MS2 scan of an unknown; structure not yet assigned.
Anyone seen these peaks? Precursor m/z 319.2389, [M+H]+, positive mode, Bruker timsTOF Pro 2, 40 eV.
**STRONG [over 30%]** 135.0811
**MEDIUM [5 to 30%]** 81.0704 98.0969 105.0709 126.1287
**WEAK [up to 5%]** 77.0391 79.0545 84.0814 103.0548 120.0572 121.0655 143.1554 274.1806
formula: C19H30N2O2
groups: amide; methoxy; tertiary amine; benzene ring
smiles: COc1ccccc1C(C)CC(=O)NC1CCCCC1N(C)C
name: N-[2-(dimethylamino)cyclohexyl]-3-(2-methoxyphenyl)butanamide
